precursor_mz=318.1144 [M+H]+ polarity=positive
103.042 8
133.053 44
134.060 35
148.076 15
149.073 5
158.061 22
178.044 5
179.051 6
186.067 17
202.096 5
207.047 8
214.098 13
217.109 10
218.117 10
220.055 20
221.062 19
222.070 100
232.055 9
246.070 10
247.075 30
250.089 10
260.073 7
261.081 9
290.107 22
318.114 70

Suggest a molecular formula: C13H15N7OS. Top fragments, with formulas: 260.073 C10H10N7S+; 232.055 C11H10N3OS+; 222.070 C10H12N3OS+; 220.055 C10H10N3OS+; 186.067 C10H8N3O+. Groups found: methoxy; thioether; benzene ring. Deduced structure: COc1ccc(-c2nnc(SCc3nnn(C)n3)n2C)cc1. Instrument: Bruker timsTOF Pro 2. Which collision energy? stepped 20/40/60 eV.
